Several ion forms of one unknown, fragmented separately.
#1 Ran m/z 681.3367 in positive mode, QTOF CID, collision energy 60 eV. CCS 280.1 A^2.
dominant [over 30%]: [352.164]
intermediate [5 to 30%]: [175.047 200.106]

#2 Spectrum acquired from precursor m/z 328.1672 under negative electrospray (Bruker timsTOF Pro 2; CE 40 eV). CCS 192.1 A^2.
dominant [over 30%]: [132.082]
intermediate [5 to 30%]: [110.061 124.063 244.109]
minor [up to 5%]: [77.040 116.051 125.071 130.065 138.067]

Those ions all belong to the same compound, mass 329.1737 from 681.3367 as [2M+Na]+; 329.1745 from 328.1672 as [M-H]-.
Q: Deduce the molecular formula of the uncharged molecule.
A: C18H23N3O3
Q: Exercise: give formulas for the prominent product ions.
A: from the [M-H]- precursor, 244.109 C13H14N3O2-, 132.082 C9H10N-, 124.063 C6H8N2O-, 116.051 C8H6N-, 110.061 C6H8NO-
Q: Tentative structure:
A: CC1CN(C(=O)Nc2cc(C(C)C)on2)CC(c2ccccc2)O1
